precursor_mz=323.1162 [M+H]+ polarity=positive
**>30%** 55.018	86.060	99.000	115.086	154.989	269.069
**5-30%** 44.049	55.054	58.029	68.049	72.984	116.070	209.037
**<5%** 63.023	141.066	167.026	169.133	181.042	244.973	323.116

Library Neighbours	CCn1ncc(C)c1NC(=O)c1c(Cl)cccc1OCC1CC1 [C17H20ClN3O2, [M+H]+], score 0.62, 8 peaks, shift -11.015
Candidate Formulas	C8H21Cl2FN6O2 (+0.7 ppm), C10H22F3N2O2PS (-0.8 ppm), C12H20FN2O5P (-1.4 ppm), C16H19ClN2O3 (+1.6 ppm), C14H18N4O3S (-3.2 ppm); 30 CHNOPSFCl formulas within 5 ppm
Formula	C16H19ClN2O3
Smiles	N1(C(=O)c2c(Cl)cccc2OCC2CC2)CC(C(=O)NC)C1
Instrument	Orbitrap ID-X, MSn scans merged into one pseudo-MS2
Collision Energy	stepped or merged NCE 20/30/40/60
